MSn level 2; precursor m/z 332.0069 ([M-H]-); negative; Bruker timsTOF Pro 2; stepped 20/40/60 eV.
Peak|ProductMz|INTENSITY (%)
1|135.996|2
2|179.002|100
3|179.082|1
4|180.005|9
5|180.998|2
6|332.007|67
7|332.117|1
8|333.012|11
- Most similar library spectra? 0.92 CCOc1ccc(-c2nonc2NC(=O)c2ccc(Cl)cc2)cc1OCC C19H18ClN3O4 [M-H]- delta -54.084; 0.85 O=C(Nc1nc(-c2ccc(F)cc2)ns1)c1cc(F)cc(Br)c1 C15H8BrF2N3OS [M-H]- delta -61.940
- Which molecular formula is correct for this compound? C15H9ClFN3OS
- Structure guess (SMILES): O=C(Nc1nc(-c2ccc(F)cc2)ns1)c1cccc(Cl)c1
